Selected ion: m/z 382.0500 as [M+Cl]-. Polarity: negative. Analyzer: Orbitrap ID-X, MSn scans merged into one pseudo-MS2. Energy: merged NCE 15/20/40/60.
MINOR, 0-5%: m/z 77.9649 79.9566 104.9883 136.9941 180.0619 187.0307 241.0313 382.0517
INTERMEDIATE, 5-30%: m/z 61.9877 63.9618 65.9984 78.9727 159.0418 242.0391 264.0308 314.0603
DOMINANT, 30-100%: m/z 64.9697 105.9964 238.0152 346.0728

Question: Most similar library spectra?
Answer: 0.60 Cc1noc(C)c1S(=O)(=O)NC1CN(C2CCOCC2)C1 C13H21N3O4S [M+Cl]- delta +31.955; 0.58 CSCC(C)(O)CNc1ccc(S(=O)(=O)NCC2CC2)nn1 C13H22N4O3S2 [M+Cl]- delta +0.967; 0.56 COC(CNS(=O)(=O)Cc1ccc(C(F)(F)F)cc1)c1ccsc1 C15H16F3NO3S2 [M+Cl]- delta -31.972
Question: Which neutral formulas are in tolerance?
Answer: C9H16ClF2N5O5 (-0.6 ppm), C15H16F3NO3S (+0.9 ppm), C8H20Cl2N7O2P (+3.7 ppm); 47 CHNOPSFCl formulas within 5 ppm
Question: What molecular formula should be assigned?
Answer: C15H16F3NO3S
Question: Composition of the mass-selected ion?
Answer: C15H16ClF3NO3S-
Question: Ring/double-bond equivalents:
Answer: 7
Question: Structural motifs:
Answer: sulfonamide; benzene ring; furan; trifluoromethyl
Question: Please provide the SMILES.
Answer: CC(Cc1ccco1)NS(=O)(=O)Cc1ccc(C(F)(F)F)cc1
